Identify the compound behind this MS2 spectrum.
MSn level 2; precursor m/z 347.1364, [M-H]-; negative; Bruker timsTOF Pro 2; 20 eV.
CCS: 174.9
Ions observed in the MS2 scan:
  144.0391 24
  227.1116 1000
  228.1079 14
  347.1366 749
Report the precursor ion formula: C14H21F2N4O2S-. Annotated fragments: 227.1116 C10H13F2N4-. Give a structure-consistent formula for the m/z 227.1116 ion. C10H13F2N4-. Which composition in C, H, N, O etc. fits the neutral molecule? C14H22F2N4O2S. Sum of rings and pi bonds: 5. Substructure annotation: sulfonamide, pyrrolidine, pyrimidine. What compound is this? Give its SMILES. CCCCS(=O)(=O)N1CCC(CNc2nccc(C(F)F)n2)C1.
